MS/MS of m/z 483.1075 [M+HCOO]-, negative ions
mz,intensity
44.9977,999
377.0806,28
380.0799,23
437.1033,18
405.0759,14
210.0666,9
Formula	C22H19ClN4O4
Groups	amide; methoxy; aniline nitrogen; benzene ring; pyridine; aryl chloride
Name	2-{2-chloro-6-methoxy-4-[(3-[1,3]oxazolo[4,5-b]pyridin-2-ylanilino)methyl]phenoxy}acetamide
Smiles	COc1cc(CNc2cccc(-c3nc4ncccc4o3)c2)cc(Cl)c1OCC(N)=O
Instrument	Orbitrap ID-X
Collision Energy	20% (normalized)
